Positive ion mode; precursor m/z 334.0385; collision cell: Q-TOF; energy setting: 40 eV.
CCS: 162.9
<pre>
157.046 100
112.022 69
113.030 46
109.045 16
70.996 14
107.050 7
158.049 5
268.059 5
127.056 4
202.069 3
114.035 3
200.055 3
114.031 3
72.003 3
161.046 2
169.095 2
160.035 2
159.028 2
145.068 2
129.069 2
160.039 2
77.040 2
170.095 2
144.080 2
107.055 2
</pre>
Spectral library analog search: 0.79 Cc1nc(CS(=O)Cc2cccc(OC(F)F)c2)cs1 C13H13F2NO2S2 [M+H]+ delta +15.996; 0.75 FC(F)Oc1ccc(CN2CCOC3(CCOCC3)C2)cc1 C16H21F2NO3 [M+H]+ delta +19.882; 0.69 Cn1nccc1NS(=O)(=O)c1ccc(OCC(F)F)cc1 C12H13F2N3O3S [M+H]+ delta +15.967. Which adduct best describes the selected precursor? [M+H]+. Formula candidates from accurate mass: C14H9FN3O4P (-0.7 ppm), C12H12FNO7S (-1.9 ppm), C13H13F2NO3S2 (+2.2 ppm); 91 CHNOPSFCl formulas within 10 ppm. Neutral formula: C13H13F2NO3S2. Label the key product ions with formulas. 157.046 C8H7F2O+, 127.056 C7H8FO+, 113.030 C5H7NS+, 112.022 C5H6NS+, 109.045 C7H6F+. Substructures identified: sulfone; benzene ring; thiazole. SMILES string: Cc1nc(CS(=O)(=O)Cc2cccc(OC(F)F)c2)cs1. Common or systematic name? 4-({[3-(difluoromethoxy)phenyl]methanesulfonyl}methyl)-2-methyl-1,3-thiazole.
